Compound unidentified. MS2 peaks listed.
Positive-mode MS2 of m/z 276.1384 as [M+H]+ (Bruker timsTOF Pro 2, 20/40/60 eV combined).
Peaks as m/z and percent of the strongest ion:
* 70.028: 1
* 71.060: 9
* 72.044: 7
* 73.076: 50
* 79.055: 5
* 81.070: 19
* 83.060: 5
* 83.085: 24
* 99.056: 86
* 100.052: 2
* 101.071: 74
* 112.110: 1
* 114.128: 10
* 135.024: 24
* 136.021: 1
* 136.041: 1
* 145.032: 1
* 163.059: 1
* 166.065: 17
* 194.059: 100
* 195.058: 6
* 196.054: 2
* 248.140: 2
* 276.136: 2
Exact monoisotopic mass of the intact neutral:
275.1304
Write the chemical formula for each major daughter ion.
194.059 C5H12N3O3S+; 101.071 C4H9N2O+; 99.056 C4H7N2O+
The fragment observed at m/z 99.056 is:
C4H7N2O+
Assigned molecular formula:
C11H21N3O3S
Calculate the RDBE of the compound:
3
Assigned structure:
CN(C1CCCCC1)S(=O)(=O)N1CCNC(=O)C1
